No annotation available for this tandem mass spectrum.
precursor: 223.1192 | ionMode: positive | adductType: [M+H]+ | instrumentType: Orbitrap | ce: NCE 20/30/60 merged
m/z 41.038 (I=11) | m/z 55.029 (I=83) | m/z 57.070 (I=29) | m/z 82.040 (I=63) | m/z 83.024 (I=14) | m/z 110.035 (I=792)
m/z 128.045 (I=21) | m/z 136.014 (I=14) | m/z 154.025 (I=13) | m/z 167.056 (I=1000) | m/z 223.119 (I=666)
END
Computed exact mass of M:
222.1117
PRECURSOR_FORMULA:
C10H15N4O2+
For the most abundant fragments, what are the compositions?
167.056 C6H7N4O2+
Can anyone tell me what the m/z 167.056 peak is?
C6H7N4O2+
Which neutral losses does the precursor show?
C4H8 (butene) to 167.056
Structurally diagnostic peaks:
57.070 = butyl cation
Predicted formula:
C10H14N4O2
Number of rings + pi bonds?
6
Class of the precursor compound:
Imidazopyrimidines / Purines and purine derivatives
Which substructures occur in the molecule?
imidazole; pyrimidine
Compound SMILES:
c1(=O)n(C)c(=O)c2[nH]cnc2n1CC(C)C
Proposed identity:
3-Isobutyl-1-methylxanthine
